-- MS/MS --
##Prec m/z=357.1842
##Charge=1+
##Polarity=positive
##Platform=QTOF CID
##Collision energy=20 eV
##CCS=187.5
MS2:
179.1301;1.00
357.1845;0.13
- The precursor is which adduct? [M+H]+
- Elemental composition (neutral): C18H21FN6O
- Which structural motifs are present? tertiary amine, benzene ring, piperidine, aryl fluoride
- Any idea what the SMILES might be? Cc1cc(-c2noc(CN3CCCC(Cn4cncn4)C3)n2)ccc1F
